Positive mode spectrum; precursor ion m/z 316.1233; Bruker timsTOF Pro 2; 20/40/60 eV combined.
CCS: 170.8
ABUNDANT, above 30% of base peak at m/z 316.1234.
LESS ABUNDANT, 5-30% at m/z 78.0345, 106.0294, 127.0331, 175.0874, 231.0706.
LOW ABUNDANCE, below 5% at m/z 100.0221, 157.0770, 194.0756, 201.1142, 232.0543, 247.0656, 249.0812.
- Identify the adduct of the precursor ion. [M+H]+
- Calc. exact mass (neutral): 315.1154
- Candidate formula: C15H17N5OS
- Precursor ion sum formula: C15H18N5OS+
- Substructures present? amide, pyridine, pyrrolidine
- Title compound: 3-cyclopropyl-N-[1-(pyridine-2-carbonyl)pyrrolidin-3-yl]-1,2,4-thiadiazol-5-amine
- Enter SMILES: O=C(c1ccccn1)N1CCC(Nc2nc(C3CC3)ns2)C1
